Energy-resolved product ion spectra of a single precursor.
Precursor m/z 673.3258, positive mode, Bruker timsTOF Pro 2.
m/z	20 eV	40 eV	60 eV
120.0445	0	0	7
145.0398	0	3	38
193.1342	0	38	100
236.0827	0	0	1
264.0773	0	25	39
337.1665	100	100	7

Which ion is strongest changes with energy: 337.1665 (C19H21N4O2+) at the low end, 193.1342 (C11H17N2O+) at the high end.
adduct: [2M+H]+
fragments: 337.1665 C19H21N4O2+; 264.0773 C15H10N3O2+; 193.1342 C11H17N2O+; 145.0398 C8H5N2O+
formula: C19H20N4O2
smiles: CCN(CC)C(=O)c1cccc(NC(=O)c2n[nH]c3ccccc23)c1
